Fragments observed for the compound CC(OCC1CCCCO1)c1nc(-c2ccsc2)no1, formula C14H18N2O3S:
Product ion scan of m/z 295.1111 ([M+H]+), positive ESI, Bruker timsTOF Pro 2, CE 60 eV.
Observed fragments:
[77.0393,298] C6H5+,[79.0550,978] C6H7+,[81.0706,999] C6H9+,[82.9956,265] C4H3S+,[108.9987,203],[110.0063,543],[125.0175,119] C5H5N2S+,[137.0172,518] C6H5N2S+
CCS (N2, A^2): 163.8
